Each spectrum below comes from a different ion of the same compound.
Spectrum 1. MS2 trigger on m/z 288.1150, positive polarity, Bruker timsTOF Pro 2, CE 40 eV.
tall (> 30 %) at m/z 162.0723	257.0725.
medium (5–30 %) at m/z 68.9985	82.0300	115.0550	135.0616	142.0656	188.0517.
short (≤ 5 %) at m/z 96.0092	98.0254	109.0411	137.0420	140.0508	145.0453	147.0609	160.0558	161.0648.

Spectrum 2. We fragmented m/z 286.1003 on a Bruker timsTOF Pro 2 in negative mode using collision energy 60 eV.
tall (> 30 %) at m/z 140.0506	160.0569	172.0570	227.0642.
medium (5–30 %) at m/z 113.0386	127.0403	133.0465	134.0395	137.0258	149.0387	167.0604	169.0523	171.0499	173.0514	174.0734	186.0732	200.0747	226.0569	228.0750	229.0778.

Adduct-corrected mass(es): 287.1077 from 288.1150 as [M+H]+; 287.1076 from 286.1003 as [M-H]-.
So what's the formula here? C15H14FN3O2
What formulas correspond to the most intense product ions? from the [M+H]+ precursor, 257.0725 C14H10FN2O2+; 135.0616 C9H8F+
Annotated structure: CNC(=O)c1cnc(C=Cc2ccc(C)c(F)c2)[nH]c1=O
